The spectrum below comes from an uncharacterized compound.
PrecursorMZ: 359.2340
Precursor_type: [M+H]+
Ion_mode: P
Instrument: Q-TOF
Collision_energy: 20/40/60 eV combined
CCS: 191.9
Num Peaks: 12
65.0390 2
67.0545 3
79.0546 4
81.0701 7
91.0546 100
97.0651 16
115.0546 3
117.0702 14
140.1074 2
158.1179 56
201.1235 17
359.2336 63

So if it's [M+H]+, the molecule itself is 359.2340 - 1.0073 = 358.2267 Da.
Neutral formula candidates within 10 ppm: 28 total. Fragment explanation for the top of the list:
C18H31FN2O4 -0.2 ppm, 92%
C21H30N2O3 +3.0 ppm, 100%
C15H31N6O2P +5.9 ppm, 91%
C18H34N2O3S -6.4 ppm, 92%
C14H27FN8O2 +7.3 ppm, 91%
Going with C21H30N2O3 here - most fragments fit it, +3.0 ppm off, RDBE 8.
Observed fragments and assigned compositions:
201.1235 C9H17N2O3+, loss of C12H14
158.1179 C8H16NO2+, loss of C13H15NO
117.0702 C9H9+, loss of C12H22N2O3
97.0651 C6H9O+, loss of C15H22N2O2
91.0546 C7H7+, loss of C14H24N2O3; benzyl/tropylium
The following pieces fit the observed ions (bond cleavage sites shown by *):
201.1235 *NC(=O)N1CCOC2(CCOCC2)C1
158.1179 *N1CCOC2(CCOCC2)C1
97.0651 *CC1(*)CCOCC1
91.0546 *C(*)c1ccccc1
Our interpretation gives N-(2-cyclobutyl-1-phenylethyl)-1,9-dioxa-4-azaspiro[5.5]undecane-4-carboxamide (C21H30N2O3): C(=O)(NC(CC1CCC1)c1ccccc1)N1CCOC2(CCOCC2)C1
